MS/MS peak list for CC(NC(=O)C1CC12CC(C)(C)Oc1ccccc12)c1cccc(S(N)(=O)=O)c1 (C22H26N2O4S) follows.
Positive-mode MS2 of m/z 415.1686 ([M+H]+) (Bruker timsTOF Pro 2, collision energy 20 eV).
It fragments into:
dominant [> 30 %]:
176.071 [C10H10NO2+] 215.107 [C14H15O2+] 359.107 [C18H19N2O4S+] 415.170 [C22H27N2O4S+]
intermediate [5–30 %]:
184.043 [C8H10NO2S+] 187.112 [C13H15O+] 201.070 232.134 [C14H18NO2+] 361.105
minor [≤ 5 %]:
131.049 [C9H7O+] 133.066 [C9H9O+] 159.045 [C10H7O2+] 173.097 [C12H13O+] 189.128 [C13H17O+] 197.096 [C14H13O+] 347.108 [C17H19N2O4S+]
Collision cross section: 193.0
